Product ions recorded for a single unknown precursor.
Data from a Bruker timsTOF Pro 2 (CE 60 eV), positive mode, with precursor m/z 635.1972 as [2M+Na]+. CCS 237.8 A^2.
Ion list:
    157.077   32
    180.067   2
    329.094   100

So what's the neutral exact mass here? 306.1038
Identify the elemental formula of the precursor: C30H36N4NaO6S2+
Q: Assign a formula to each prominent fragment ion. 157.077 C10H9N2+
Peak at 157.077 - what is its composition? C10H9N2+
Give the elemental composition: C15H18N2O3S
RDBE: 8
Substructure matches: sulfone, benzene ring, pyrazole
Connectivity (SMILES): C1COC(CS(=O)(=O)Cc2ccn(-c3ccccc3)n2)C1
